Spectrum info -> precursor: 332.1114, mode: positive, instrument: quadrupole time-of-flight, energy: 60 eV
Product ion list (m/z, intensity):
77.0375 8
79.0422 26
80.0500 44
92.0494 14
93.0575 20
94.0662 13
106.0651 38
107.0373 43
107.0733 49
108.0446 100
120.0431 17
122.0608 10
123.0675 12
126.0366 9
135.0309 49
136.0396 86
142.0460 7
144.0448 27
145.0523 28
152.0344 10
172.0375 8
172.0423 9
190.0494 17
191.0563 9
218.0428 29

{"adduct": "[M+H]+", "formula": "C15H16F3NO4", "smiles": "COC(=O)c1ccc(NC(=O)C2CCC2)c(OCC(F)(F)F)c1", "name": "methyl 4-cyclobutaneamido-3-(2,2,2-trifluoroethoxy)benzoate"}
